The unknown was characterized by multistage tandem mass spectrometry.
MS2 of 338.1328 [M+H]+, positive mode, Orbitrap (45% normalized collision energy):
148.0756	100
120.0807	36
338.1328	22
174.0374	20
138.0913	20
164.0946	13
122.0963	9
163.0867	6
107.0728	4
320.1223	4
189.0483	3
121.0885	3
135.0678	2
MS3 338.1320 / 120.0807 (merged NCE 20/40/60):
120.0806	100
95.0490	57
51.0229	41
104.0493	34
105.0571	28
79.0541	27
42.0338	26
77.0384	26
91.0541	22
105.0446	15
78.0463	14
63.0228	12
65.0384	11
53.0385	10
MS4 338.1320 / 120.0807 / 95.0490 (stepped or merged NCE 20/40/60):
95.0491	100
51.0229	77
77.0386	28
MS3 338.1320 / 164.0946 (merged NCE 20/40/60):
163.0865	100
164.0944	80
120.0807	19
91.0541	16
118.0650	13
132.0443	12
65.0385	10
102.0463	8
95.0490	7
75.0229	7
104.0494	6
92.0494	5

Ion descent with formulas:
C19H20N3OS+, minus C11H10N2OS gives C8H10N+
C19H20N3OS+, minus C10H8NS gives C9H12N2O+
{"formula": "C19H19N3OS", "smiles": "CN(C)c1cccc(C(=O)NCc2cncc(-c3cccs3)c2)c1"}
